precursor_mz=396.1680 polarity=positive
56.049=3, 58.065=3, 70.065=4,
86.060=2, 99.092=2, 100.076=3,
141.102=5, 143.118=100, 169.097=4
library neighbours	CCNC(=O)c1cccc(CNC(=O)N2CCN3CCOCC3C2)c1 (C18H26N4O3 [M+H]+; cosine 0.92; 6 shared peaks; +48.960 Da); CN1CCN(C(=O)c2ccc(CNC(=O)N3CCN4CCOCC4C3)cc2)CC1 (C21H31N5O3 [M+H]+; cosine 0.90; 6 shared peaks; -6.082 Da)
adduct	[M+H]+
neutral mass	395.1612
formula	C19H26ClN3O4
fragments	169.097 C8H13N2O2+, 143.118 C7H15N2O+, 141.102 C7H13N2O+, 70.065 C4H8N+, 58.065 C3H8N+
diagnostic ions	100.076 = methylene-morpholinium
smiles	O=C(Nc1cc(Cl)ccc1OCC1CCCO1)N1CCN2CCOCC2C1
instrument	Orbitrap ID-X
collision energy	NCE 15/20/60 merged
